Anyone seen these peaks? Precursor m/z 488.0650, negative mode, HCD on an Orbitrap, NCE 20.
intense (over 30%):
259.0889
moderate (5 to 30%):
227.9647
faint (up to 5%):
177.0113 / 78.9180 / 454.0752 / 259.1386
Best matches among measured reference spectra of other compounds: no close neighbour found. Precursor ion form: [M-H]-. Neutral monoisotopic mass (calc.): 489.0722. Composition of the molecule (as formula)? C22H24BrN3O3S. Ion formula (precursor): C22H23BrN3O3S-. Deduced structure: C1CCCCC1NC(=O)c1ccccc1NC(=S)NC(=O)c1ccc(OC)c(Br)c1.
